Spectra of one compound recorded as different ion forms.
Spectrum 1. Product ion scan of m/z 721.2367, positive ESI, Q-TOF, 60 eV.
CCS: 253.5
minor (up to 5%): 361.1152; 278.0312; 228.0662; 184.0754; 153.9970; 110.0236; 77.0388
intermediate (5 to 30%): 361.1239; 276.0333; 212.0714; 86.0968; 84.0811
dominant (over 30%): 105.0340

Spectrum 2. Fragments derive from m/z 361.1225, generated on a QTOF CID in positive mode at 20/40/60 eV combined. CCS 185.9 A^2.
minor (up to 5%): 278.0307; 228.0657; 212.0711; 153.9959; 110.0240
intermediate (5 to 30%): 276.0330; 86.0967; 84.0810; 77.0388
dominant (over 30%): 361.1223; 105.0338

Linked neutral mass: 360.1147 from 721.2367 as [2M+H]+; 360.1152 from 361.1225 as [M+H]+
formula: C18H20N2O4S
fragments: from the [M+H]+ precursor, 276.0330 C13H10NO4S+; 105.0338 C7H5O+; 86.0967 C5H12N+; 84.0810 C5H10N+; 77.0388 C6H5+
smiles: O=C(Nc1cc(S(=O)(=O)N2CCCCC2)ccc1O)c1ccccc1
